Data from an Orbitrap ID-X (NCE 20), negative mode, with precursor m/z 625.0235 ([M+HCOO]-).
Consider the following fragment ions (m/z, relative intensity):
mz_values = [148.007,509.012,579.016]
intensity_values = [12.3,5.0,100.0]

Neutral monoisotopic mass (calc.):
580.0250
What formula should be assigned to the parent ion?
C24H19Cl2F4N2O7S-
What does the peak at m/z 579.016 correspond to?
C23H17Cl2F4N2O5S-
Chemical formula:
C23H18Cl2F4N2O5S
Q: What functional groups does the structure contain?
amide; sulfone; benzene ring; trifluoromethyl; aryl fluoride; aryl chloride
Any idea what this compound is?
Sarolaner
Assigned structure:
CS(=O)(=O)CC(=O)N1CC2(C1)OCc1cc(C3=NOC(c4cc(Cl)c(F)c(Cl)c4)(C(F)(F)F)C3)ccc12
